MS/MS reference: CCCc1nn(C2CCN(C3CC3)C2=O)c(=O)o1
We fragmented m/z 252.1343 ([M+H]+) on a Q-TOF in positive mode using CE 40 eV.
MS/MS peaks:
70.0657: 87 = C4H8N+
80.0503: 27 = C5H6N+
82.0296: 40 = C4H4NO+
82.0658: 22 = C5H8N+
83.0607: 47 = C4H7N2+
84.0810: 15 = C5H10N+
94.0659: 100 = C6H8N+
95.0741: 57 = C6H9N+
97.0764: 22 = C5H9N2+
111.0931: 76 = C6H11N2+
122.0610: 24 = C7H8NO+
123.0683: 25 = C7H9NO+
Ion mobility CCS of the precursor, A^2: 155.8
